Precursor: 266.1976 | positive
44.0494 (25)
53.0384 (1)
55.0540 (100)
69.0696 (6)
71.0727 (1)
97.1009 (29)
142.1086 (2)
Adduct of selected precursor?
[M+H]+
Formula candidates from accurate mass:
C13H23N5O (+0.2 ppm), C10H24FN5O2 (-4.1 ppm)
What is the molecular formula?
C13H23N5O
SMILES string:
CC(CN(C)C(=O)C1CCCC1(C)C)c1nn[nH]n1
Which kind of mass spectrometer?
Orbitrap ID-X
Collision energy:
NCE 60%
